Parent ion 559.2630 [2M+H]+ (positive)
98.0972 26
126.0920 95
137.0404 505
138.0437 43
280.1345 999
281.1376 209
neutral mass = 279.1271
formula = C15H18FNO3
fragments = 280.1345 C15H19FNO3+, 126.0920 C7H12NO+
smiles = CCN1CC(COC(=O)c2cc(C)cc(F)c2)CC1=O
instrument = Bruker timsTOF Pro 2
collision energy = 20/40/60 eV combined
ccs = 221.5
